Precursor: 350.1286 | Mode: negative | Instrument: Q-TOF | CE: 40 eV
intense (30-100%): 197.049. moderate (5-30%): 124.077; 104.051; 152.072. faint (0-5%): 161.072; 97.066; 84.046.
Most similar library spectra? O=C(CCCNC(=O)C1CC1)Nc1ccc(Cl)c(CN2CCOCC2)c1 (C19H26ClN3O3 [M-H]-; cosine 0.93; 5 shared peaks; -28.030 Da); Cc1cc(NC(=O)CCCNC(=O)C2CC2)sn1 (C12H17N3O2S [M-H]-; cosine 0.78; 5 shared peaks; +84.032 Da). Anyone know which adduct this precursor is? [M-H]-. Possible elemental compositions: C10H22ClN9OS (+0.6 ppm), C17H22ClN3O3 (+2.6 ppm), C13H26ClF3NO2P (+4.8 ppm), C21H22NO2P (-8.4 ppm), C13H18FN9S (-8.9 ppm); 65 CHNOPSFCl formulas within 10 ppm. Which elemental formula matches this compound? C17H22ClN3O3. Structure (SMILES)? CN(C)C(=O)c1cc(NC(=O)CCCNC(=O)C2CC2)ccc1Cl.
